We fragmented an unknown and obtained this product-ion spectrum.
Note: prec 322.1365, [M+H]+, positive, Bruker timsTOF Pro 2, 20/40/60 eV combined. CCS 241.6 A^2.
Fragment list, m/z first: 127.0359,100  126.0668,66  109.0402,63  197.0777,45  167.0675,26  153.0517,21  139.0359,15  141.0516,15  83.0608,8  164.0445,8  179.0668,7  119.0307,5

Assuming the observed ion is [M+H]+, M is 322.1365 - 1.0073 = 321.1292 Da.
Got 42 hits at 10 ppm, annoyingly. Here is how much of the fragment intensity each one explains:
C16H17F2N3O2 +1.1 ppm, 100%
C9H17F2N9S -1.1 ppm, 100%
C11H15N9O3 -1.7 ppm, 100%
C12H13F2N9 +9.4 ppm, 100%
Both C16H17F2N3O2 and C11H15N9O3 annotate the same product ions, yet the formula is C16H17F2N3O2 (+1.1 ppm, RDBE 9).
Main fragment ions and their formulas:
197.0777 C11H11F2O+, loss of C5H7N3O
167.0675 C10H9F2+, loss of C6H9N3O2
127.0359 C7H5F2+, loss of C9H13N3O2
126.0668 C5H8N3O+, loss of C11H10F2O
109.0402 C5H5N2O+, loss of C11H13F2NO
Q: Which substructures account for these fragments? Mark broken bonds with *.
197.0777 *C1(c2ccc(F)cc2F)CCOCC1
126.0668 *NC(=O)c1cnn(C)c1
109.0402 *C(=O)c1cnn(C)c1
Final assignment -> N-[4-(2,4-difluorophenyl)oxan-4-yl]-1-methyl-1H-pyrazole-4-carboxamide, C16H17F2N3O2, Cn1cc(C(=O)NC2(c3ccc(F)cc3F)CCOCC2)cn1
